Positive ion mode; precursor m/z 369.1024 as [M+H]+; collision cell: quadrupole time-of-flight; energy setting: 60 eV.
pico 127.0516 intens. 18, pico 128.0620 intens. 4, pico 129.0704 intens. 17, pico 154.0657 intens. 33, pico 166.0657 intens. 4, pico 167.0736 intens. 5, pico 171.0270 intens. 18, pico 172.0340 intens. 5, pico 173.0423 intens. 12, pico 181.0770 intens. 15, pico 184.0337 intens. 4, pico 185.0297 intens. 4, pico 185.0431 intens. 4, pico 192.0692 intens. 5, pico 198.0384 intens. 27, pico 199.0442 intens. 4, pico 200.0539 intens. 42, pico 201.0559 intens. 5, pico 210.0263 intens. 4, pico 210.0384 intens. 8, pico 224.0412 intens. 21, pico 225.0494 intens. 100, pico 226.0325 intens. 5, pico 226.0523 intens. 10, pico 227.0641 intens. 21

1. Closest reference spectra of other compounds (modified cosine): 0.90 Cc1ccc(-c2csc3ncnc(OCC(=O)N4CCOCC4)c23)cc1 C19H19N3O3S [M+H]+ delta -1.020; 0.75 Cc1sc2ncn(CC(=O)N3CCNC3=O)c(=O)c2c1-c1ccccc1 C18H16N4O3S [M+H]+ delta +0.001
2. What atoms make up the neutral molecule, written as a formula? C18H16N4O3S
3. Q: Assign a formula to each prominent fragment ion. 227.0641 C13H11N2S+, 225.0494 C13H9N2S+, 127.0516 C5H7N2O2+
4. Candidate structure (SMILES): Cc1ccc(-c2csc3ncnc(OCC(=O)N4CCNC4=O)c23)cc1
